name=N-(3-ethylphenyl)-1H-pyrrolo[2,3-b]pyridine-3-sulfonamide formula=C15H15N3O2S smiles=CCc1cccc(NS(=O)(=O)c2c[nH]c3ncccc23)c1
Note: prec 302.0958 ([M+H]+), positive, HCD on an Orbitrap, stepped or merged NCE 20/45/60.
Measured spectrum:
strong (>30%): 118.0523 121.0884 302.0959
medium (5-30%): 62.0183 106.0648 133.0394 181.0067
weak (<5%): 46.9948 67.0414 94.0523
